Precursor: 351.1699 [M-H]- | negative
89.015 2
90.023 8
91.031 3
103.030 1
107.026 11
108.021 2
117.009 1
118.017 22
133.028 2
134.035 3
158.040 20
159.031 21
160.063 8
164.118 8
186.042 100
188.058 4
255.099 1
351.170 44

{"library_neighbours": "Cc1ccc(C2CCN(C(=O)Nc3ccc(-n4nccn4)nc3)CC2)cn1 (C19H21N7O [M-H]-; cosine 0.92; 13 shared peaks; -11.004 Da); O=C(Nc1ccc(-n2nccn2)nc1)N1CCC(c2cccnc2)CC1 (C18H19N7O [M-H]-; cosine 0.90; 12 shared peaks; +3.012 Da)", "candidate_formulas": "C11H22F2N8O3 (-3.2 ppm), C17H20N8O (+3.3 ppm), C13H26ClFN6O2 (-5.1 ppm), C18H31ClF2S (-8.9 ppm), C19H29ClN2S (+9.0 ppm); 44 CHNOPSFCl formulas within 10 ppm", "formula": "C17H20N8O", "fragments": "186.042 C8H4N5O-; 160.063 C7H6N5-; 90.023 C5H2N2-", "rdbe": "12", "groups": "urea, pyridine, pyrrolidine, pyrazole", "smiles": "Cn1cc(CC2CCN(C(=O)Nc3ccc(-n4nccn4)nc3)C2)cn1", "instrument": "Bruker timsTOF Pro 2", "collision_energy": "40 eV", "ccs": "188.0"}
